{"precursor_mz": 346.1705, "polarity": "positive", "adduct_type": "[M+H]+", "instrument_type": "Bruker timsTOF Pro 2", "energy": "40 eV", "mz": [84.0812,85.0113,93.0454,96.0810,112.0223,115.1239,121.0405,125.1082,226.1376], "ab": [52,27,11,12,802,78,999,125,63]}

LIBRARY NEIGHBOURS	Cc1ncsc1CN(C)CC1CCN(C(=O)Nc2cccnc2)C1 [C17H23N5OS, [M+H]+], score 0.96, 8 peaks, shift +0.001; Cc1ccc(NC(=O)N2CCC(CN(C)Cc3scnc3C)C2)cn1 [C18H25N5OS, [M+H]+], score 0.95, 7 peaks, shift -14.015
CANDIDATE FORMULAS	C15H30Cl2FNO2 (-1.6 ppm), C17H23N5OS (+2.6 ppm), C13H23N5O6 (-4.7 ppm), C11H23ClF3N7 (-6.8 ppm); 46 CHNOPSFCl formulas within 10 ppm
FORMULA	C17H23N5OS
RDBE	9
NAME	3-({methyl[(4-methyl-1,3-thiazol-5-yl)methyl]amino}methyl)-N-(pyridin-4-yl)pyrrolidine-1-carboxamide
SMILES	Cc1ncsc1CN(C)CC1CCN(C(=O)Nc2ccncc2)C1
